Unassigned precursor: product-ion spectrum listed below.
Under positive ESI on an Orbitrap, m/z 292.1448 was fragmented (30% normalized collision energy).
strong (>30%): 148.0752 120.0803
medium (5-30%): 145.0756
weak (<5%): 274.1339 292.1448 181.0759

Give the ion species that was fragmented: [M+H]+
Composition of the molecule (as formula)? C18H17N3O
Structure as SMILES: O=C(CCCc1ccccn1)Nc1cnc2ccccc2c1
Putative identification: 4-(pyridin-2-yl)-N-(quinolin-3-yl)butanamide
